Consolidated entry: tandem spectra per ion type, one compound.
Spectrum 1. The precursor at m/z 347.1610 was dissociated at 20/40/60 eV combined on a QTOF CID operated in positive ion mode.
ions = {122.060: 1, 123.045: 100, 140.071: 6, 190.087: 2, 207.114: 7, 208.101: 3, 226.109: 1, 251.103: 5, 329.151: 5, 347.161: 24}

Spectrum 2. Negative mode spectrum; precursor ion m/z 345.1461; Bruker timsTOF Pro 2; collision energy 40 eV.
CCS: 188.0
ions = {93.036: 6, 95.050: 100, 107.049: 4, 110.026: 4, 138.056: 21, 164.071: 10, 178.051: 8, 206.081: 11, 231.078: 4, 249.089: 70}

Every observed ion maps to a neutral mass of 346.1537 from 347.1610 as [M+H]+; 346.1534 from 345.1461 as [M-H]-.
Question: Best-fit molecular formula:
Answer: C18H22N2O5
Question: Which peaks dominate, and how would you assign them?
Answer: from the [M+H]+ precursor, 329.151 C18H21N2O4+; 251.103 C12H15N2O4+; 207.114 C11H15N2O2+; 140.071 C7H10NO2+; 123.045 C7H7O2+
Question: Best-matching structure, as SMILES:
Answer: Cc1cc(C)c(C(=O)NC2COCC2NC(=O)c2oc(C)cc2C)o1
